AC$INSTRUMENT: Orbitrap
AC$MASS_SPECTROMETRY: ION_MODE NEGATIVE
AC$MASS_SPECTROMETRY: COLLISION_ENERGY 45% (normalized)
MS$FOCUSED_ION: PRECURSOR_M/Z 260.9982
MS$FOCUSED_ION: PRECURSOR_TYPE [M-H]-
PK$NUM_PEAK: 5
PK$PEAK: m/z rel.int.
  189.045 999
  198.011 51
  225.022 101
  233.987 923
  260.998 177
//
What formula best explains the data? C13H8Cl2N2. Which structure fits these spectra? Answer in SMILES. N#CC(=Cc1ccc[nH]1)c1ccc(Cl)c(Cl)c1. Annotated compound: ANI-7.
